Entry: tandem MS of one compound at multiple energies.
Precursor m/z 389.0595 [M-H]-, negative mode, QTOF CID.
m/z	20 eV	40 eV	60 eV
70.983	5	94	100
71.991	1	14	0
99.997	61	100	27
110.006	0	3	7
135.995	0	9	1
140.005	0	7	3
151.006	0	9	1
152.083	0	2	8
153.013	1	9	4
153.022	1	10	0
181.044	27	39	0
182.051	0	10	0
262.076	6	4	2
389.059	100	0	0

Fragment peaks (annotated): 99.997 C2H2N3S-. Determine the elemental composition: C16H15ClN6O2S. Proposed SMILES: N(C(=O)N1CCCC(c2nc(-c3ccc(Cl)cc3)no2)C1)c1cnns1.
